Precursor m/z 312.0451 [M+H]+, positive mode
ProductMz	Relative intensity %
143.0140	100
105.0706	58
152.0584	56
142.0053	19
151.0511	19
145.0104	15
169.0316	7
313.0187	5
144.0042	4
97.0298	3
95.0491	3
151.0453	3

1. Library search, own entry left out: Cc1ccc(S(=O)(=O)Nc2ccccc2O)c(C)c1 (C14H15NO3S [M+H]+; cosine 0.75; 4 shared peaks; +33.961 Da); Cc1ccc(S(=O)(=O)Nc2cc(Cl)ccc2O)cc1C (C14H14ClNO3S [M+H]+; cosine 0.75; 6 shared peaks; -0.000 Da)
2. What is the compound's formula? C14H14ClNO3S
3. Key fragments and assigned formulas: 169.0316 C8H9O2S+, 142.0053 C6H5ClNO+, 105.0706 C8H9+, 95.0491 C6H7O+
4. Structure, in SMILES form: Cc1ccc(C)c(S(=O)(=O)Nc2cc(Cl)ccc2O)c1
5. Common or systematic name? N-(5-chloro-2-hydroxyphenyl)-2,5-dimethylbenzene-1-sulfonamide
6. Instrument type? Bruker timsTOF Pro 2
7. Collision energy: 20 eV
8. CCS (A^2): 169.0
